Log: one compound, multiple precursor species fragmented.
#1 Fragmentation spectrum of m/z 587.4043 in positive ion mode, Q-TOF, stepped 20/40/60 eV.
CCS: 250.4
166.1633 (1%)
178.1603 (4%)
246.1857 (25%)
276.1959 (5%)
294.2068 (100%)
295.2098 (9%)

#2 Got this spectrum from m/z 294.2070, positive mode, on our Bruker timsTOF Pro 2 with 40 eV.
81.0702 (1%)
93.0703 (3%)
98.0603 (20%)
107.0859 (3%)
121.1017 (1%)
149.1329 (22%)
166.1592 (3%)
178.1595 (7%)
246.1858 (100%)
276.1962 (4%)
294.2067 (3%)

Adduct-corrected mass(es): 293.1985 from 587.4043 as [2M+H]+; 293.1997 from 294.2070 as [M+H]+.
From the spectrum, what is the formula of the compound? C17H27NO3
Give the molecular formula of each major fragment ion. from the [2M+H]+ precursor, 294.2068 C17H28NO3+; 276.1959 C17H26NO2+; 246.1857 C16H24NO+; 178.1603 C12H20N+
Tentative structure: O=C(NCC1C2CC3CC(C2)CC1C3)C1(O)CCOCC1
